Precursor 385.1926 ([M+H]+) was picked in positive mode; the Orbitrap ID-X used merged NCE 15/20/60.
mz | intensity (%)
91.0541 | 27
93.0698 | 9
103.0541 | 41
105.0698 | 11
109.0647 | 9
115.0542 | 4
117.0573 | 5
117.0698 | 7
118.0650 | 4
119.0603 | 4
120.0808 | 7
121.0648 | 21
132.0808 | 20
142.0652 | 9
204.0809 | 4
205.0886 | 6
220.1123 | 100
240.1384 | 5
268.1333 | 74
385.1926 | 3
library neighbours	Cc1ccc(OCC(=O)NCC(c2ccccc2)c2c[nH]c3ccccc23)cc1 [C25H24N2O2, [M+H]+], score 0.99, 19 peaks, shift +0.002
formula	C25H24N2O2
fragments	268.1333 C17H18NO2+; 220.1123 C16H14N+; 132.0808 C9H10N+; 121.0648 C8H9O+; 105.0698 C8H9+; 103.0541 C8H7+; 93.0698 C7H9+; 91.0541 C7H7+
diagnostic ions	91.0541 = benzyl/tropylium
groups	amide, benzene ring, indole
smiles	c1cccc2c(C(CNC(=O)COc3ccccc3C)c3ccccc3)c[nH]c12
